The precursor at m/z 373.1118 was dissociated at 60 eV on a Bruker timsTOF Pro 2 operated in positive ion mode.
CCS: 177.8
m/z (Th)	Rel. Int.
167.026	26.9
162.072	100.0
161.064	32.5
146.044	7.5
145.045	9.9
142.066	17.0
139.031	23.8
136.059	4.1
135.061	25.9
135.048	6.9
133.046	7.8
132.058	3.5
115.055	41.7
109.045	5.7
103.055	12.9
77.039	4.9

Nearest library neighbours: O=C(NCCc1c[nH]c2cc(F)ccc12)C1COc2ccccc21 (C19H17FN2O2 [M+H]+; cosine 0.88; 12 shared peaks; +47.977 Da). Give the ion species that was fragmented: [M+H]+. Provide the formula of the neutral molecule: C20H18ClFN2O2. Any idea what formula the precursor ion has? C20H19ClFN2O2+. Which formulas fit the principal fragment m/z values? 162.072 C10H9FN+, 161.064 C10H8FN+, 115.055 C9H7+. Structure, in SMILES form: O=C(Cc1cc(Cl)cc2c1OCC2)NCCc1c[nH]c2cc(F)ccc12.
